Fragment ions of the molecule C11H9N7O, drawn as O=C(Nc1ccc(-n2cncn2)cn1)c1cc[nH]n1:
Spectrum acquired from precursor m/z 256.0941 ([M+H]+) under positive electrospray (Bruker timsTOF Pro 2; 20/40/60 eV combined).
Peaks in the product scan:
-----
76.0193 3 = C5H2N+
91.0302 14 = C5H3N2+
95.0250 100 = C4H3N2O+
118.0410 2
135.0670 2
145.0518 17 = C7H5N4+
162.0781 63 = C7H8N5+
163.0766 6
238.0846 41 = C11H8N7+
256.0950 40 = C11H10N7O+
-----
Ion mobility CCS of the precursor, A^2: 155.8
